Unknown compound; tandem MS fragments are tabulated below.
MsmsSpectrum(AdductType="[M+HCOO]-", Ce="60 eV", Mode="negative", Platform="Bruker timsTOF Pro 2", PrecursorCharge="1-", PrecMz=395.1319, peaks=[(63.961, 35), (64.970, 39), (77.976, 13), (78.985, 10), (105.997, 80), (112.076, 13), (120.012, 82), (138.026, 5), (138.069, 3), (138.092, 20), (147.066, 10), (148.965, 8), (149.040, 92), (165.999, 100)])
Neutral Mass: 350.1334
Fragments: 165.999 C4H8NO2S2-; 138.092 C8H12NO-; 120.012 C3H6NO2S-; 112.076 C6H10NO-; 105.997 C2H4NO2S-; 77.976 CH2O2S-; 64.970 HO2S-; 63.961 O2S-
Formula: C14H26N2O4S2
Rdbe: 3
Groups: amide, sulfonamide, thioether
Smiles: CC1CCC(CCC(=O)NCCS(=O)(=O)N2CCSCC2)O1
